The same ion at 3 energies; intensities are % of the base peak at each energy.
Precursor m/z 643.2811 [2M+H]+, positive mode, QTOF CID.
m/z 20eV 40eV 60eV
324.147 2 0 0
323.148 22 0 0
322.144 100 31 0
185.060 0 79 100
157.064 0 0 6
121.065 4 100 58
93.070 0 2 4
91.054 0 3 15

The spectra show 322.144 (C20H20NO3+) as the strongest signal at low energy, with 185.060 (C12H9O2+) taking its place at high energy.
- Identify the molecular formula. C20H19NO3
- Structure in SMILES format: COc1ccc2cc(C(=O)NCc3ccccc3OC)ccc2c1
